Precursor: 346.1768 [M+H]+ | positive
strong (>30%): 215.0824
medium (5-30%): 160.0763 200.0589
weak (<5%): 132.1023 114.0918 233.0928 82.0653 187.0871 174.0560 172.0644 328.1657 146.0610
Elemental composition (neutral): C18H23N3O4. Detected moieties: amide, alcohol, methoxy, benzene ring, pyrrolidine, imidazole. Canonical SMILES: COc1cccc(-c2nc(C(=O)N3CC(OC)CC3CO)c(C)[nH]2)c1. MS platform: Bruker timsTOF Pro 2. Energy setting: 40 eV. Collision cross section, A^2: 185.9.
